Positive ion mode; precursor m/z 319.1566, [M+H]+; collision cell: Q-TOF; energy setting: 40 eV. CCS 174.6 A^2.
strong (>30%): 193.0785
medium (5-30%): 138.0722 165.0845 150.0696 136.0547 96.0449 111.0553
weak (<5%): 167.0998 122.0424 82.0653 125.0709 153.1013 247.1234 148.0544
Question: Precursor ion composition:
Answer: C16H20FN4O2+
Question: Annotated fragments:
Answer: 193.0785 C10H10FN2O+, 165.0845 C9H10FN2+, 138.0722 C8H9FN+, 111.0553 C5H7N2O+, 96.0449 C5H6NO+
Question: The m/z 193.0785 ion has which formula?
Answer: C10H10FN2O+
Question: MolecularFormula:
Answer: C16H19FN4O2
Question: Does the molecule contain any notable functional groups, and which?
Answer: lactam; secondary amine; urea; benzene ring; piperidine; piperazine; pyrrolidine
Question: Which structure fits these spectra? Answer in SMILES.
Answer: O=C(NC1C2CNCC21)N1CCN(c2cccc(F)c2)C(=O)C1
